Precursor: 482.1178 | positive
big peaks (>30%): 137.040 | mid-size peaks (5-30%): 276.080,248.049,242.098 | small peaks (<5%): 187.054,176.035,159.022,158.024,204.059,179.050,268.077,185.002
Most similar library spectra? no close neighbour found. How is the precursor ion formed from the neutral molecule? [M+H]+. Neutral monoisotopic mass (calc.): 481.1108. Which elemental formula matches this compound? C24H20FN3O5S. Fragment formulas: 276.080 C13H14N3O2S+; 248.049 C11H10N3O2S+; 137.040 C8H6FO+. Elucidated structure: c1(F)cc(C(O)=C2C(=O)C(=O)N(c3nc(C)c(C(=O)OCC)s3)C2c2cccnc2)ccc1C. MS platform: Orbitrap ID-X. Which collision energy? NCE 45%.
